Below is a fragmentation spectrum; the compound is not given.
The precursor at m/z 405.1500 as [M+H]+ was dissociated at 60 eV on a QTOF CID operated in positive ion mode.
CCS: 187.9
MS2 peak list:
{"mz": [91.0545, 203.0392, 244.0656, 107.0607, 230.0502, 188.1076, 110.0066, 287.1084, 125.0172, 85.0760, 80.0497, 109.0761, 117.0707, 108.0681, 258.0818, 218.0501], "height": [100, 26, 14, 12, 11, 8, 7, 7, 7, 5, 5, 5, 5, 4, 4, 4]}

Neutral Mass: 404.1419
Precursor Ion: C21H21N6OS+
Fragments: 244.0656 C11H10N5S+; 230.0502 C10H8N5S+; 203.0392 C9H7N4S+; 107.0607 C6H7N2+; 91.0545 C7H7+
Diagnostic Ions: 91.0545 = benzyl/tropylium
Formula: C21H20N6OS
Rdbe: 15
Groups: amide, aniline nitrogen, benzene ring, piperazine, thiophene
Smiles: O=C(Cc1ccccc1)N1CCN(c2ccc3nnc(-c4ccsc4)n3n2)CC1
